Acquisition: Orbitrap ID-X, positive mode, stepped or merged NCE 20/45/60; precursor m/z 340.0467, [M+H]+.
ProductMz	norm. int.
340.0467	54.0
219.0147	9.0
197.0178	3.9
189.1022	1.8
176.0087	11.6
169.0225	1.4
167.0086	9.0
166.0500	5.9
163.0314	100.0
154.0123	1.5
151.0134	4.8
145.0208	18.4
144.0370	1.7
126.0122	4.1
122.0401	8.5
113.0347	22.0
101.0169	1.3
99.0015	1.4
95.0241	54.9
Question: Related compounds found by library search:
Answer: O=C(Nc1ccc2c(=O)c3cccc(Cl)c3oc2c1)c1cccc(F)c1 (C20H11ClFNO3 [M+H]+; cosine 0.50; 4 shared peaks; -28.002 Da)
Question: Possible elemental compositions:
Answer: C12H19Cl2N3S2 (-0.9 ppm), C10H6F5N5O3 (+1.0 ppm), C13H8F3N5OS (-2.2 ppm), C16H10N3O4P (-4.3 ppm), C9H11ClF5N3O3 (-4.4 ppm); 52 CHNOPSFCl formulas within 5 ppm
Question: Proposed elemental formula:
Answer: C13H8F3N5OS
Question: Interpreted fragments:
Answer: 145.0208 C5H3F2N2O+, 95.0241 C4H3N2O+
Question: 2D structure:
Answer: C(=O)(Nc1nc(-c2ccc(F)cc2)ns1)c1ccn(C(F)F)n1
